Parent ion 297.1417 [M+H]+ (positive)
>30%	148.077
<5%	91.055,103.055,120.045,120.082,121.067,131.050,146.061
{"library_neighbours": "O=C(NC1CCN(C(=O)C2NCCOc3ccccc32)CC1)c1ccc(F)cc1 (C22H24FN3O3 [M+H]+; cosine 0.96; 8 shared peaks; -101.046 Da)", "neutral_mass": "296.1336", "formula": "C15H18F2N2O2", "groups": "amide; secondary amine; benzene ring; piperidine", "smiles": "N1CCOc2ccccc2C1C(=O)N1CCCC(F)(F)C1", "instrument": "Bruker timsTOF Pro 2", "collision_energy": "40 eV", "ccs": "164.4"}
